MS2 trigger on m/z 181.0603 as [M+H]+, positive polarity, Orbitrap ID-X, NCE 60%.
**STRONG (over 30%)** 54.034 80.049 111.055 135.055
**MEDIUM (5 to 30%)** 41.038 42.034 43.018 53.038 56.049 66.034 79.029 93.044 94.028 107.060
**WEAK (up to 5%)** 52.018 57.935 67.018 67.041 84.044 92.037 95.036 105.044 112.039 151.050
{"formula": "C8H8N2O3", "smiles": "OC(=O)c1ccc(NC(C)=O)cn1"}
